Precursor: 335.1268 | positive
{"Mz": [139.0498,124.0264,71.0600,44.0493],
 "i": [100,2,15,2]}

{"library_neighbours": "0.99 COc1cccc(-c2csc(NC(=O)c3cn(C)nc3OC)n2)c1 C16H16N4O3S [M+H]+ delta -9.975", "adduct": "[M+H]+", "candidate_formulas": "C15H19N4O3P (+0.1 ppm), C16H19ClN4O2 (-0.4 ppm), C15H23ClO6 (+3.6 ppm); 37 CHNOPSFCl formulas within 5 ppm", "formula": "C16H19ClN4O2", "groups": "amide; methoxy; aniline nitrogen; benzene ring; piperazine; pyrazole; aryl chloride", "smiles": "COc1nn(C)cc1C(=O)N1CCN(c2ccccc2Cl)CC1", "instrument": "Orbitrap ID-X", "collision_energy": "NCE 60%"}
